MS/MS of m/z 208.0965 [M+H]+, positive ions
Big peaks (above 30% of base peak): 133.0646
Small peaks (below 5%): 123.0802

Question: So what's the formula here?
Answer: C11H13NO3
Question: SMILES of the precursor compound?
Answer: Cc1cc(C)cc(C(=O)NCC(=O)O)c1
Question: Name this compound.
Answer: 3,5-dimethylbenzoic acid glycine
Question: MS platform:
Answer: Orbitrap ID-X
Question: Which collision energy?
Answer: NCE 20%
